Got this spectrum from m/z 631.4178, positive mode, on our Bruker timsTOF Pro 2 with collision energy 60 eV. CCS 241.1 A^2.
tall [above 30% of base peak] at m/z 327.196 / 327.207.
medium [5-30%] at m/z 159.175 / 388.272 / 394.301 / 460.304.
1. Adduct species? [2M+Na]+
2. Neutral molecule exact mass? 304.2151
3. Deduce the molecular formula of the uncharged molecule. C18H28N2O2
4. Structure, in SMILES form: CC(C)C1OCCCC1CNC(=O)NCc1ccccc1C
